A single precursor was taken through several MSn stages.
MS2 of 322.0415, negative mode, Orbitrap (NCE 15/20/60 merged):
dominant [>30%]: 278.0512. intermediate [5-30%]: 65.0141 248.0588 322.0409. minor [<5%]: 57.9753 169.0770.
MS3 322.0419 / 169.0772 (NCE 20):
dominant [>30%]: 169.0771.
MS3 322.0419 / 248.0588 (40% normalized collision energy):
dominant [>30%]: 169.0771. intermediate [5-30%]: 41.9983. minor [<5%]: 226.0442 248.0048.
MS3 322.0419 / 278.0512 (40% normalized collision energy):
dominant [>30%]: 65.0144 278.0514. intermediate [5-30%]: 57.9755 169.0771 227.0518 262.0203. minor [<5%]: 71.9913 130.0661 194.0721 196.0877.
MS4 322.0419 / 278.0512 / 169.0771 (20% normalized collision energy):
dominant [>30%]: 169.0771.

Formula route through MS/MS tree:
C14H13ClN3O2S-, minus CO2 gives C13H13ClN3S-
1. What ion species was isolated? [M-H]-
2. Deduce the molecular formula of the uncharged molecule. C14H14ClN3O2S
3. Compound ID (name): Pirinixic acid
4. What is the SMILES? Cc1cccc(Nc2cc(Cl)nc(SCC(=O)O)n2)c1C
